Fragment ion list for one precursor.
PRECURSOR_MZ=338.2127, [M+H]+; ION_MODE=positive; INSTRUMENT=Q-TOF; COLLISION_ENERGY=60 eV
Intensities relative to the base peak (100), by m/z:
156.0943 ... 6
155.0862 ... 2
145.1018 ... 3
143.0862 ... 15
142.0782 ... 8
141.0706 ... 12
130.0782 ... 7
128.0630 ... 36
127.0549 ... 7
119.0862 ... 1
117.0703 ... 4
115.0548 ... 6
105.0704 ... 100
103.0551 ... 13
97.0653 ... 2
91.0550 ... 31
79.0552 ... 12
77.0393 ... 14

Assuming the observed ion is [M+H]+, M is 338.2127 - 1.0073 = 337.2054 Da.
Taking C22H27NO2 from the 21 candidates at 10 ppm (+3.7 ppm error, RDBE 10).
What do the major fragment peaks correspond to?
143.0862 C11H11+, loss of C11H17NO2
142.0782 C11H10+, loss of C11H18NO2
141.0706 C11H9+, loss of C11H19NO2
128.0630 C10H8+, loss of C12H20NO2
105.0704 C8H9+, loss of C14H19NO2
103.0551 C8H7+, loss of C14H21NO2
91.0550 C7H7+, loss of C15H21NO2; benzyl/tropylium
79.0552 C6H7+, loss of C16H21NO2
77.0393 C6H5+, loss of C16H23NO2; phenyl
Bond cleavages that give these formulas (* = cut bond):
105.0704 *CCc1ccccc1
103.0551 *CCc1ccccc1
79.0552 *c1ccccc1
77.0393 *c1ccccc1
So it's Cc1ccccc1C1(CNC(=O)CCc2ccccc2)CCOCC1, which fits C22H27NO2.
